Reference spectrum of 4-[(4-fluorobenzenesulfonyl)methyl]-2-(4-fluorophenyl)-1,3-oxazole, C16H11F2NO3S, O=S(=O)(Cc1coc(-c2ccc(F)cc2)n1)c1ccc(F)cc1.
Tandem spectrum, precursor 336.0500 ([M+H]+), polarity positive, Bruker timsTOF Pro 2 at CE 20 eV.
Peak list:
121.0456:13 148.0564:18 176.0510:100[C10H7FNO+] 336.0505:40[C16H12F2NO3S+]
CCS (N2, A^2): 171.9
